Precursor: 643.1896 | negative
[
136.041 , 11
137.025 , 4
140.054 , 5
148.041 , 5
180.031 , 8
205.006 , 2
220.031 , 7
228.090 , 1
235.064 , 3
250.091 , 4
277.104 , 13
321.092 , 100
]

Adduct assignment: [2M-H]-. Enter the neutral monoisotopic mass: 322.0987. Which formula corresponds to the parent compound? C15H18N2O4S. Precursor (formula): C30H35N4O8S2-. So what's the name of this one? 5-{[(4-tert-butyl-1,3-thiazol-5-yl)formamido]methyl}-2-methylfuran-3-carboxylic acid. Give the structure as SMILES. Cc1oc(CNC(=O)c2scnc2C(C)(C)C)cc1C(=O)O. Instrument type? Bruker timsTOF Pro 2. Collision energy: 40 eV. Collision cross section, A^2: 247.1.
